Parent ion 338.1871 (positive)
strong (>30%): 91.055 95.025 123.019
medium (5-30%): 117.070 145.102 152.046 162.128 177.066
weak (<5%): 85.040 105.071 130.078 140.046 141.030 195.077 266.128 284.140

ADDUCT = [M+H]+
CANDIDATE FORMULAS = C14H29Cl2N5 (-0.5 ppm), C20H23N3O2 (+2.4 ppm), C17H27ClF3N (+4.2 ppm), C13H28FN5S2 (+8.3 ppm); 30 CHNOPSFCl formulas within 10 ppm
FORMULA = C20H23N3O2
NAME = 2-(2-benzylpyrrolidine-1-carbonyl)-5-(cyclopropylmethoxy)pyrazine
SMILES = O=C(c1cnc(OCC2CC2)cn1)N1CCCC1Cc1ccccc1
INSTRUMENT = Bruker timsTOF Pro 2
COLLISION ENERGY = 40 eV
CCS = 183.3
